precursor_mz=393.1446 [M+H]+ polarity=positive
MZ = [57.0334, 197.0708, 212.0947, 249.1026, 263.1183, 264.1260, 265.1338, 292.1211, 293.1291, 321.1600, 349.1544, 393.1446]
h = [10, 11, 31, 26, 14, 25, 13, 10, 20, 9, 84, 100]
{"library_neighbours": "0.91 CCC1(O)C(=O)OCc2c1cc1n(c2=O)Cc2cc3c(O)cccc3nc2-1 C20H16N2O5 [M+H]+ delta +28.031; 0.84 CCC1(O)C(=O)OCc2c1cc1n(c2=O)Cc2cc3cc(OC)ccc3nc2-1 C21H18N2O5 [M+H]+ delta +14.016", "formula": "C22H20N2O5", "fragments": "349.1544 C21H21N2O3+; 264.1260 C17H16N2O+; 249.1026 C16H13N2O+", "groups": "lactone, phenol, alcohol, benzene ring, pyridine", "smiles": "CCc1c2c(nc3ccc(O)cc13)-c1cc3c(c(=O)n1C2)COC(=O)C3(O)CC", "name": "7-Ethyl-10-hydroxycamptothecin", "instrument": "Orbitrap ID-X", "collision_energy": "merged NCE 20/45/60"}
